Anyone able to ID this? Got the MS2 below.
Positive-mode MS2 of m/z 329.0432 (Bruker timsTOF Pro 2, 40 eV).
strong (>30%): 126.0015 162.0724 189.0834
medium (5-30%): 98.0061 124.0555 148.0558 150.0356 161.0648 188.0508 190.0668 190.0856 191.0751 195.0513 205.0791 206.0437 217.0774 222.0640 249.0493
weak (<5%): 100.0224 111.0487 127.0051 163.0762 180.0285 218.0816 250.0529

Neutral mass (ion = [M+H]+): 329.0432 - 1.0073 = 328.0359 Da.
Filtering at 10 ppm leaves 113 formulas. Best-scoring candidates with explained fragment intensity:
C10H14F2N2O4S2 -1.2 ppm, 95%
C8H8F4N6O2S -1.9 ppm, 95%
C13H13FN2O3S2 +2.3 ppm, 100%
C11H18FO4PS2 -2.7 ppm, 97%
C9H12F3N4O2PS -3.5 ppm, 100%
Result: C13H13FN2O3S2 (+2.3 ppm, RDBE 8). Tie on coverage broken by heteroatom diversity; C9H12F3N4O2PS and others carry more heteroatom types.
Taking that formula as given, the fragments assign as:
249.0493 C12H10FN2OS+, loss of CH4O2S
222.0640 C11H11FN2S+, loss of C2H3O3S
205.0791 C11H13N2S+, loss of C2HFO3S
150.0356 C8H5FNO+, loss of C5H9NO2S2
124.0555 C7H7FN+, loss of C6H7NO3S2
Bond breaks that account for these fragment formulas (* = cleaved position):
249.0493 *Cc1cc(F)ccc1NC(=O)c1scnc1C
150.0356 *Cc1cc(F)ccc1NC(*)=O
124.0555 *Cc1cc(F)ccc1N*
Verdict: n1csc(C(=O)Nc2ccc(F)cc2CS(C)(=O)=O)c1C (formula C13H13FN2O3S2).
